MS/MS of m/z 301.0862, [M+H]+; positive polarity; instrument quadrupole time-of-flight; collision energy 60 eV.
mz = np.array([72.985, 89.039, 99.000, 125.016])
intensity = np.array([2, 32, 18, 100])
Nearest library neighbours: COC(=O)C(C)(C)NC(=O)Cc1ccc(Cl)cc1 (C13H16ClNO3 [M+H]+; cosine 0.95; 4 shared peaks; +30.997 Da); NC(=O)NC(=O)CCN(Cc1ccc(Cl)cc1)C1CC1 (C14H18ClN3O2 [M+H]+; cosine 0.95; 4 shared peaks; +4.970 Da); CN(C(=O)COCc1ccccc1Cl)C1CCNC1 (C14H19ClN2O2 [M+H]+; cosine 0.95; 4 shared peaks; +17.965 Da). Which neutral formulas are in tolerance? C15H13ClN4O (+3.8 ppm), C7H17ClN6O3S (+6.0 ppm), C12H23Cl2O2P (-7.8 ppm), C8H10ClFN10 (+8.9 ppm), C16H8N6O (+9.9 ppm); 57 CHNOPSFCl formulas within 10 ppm. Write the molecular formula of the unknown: C15H13ClN4O. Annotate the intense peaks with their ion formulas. 125.016 C7H6Cl+, 89.039 C7H5+. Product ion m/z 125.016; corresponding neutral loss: C8H8N4O. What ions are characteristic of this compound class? 125.016 = chlorobenzyl. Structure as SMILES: C=CCn1cnc2c(cnn2Cc2ccc(Cl)cc2)c1=O.
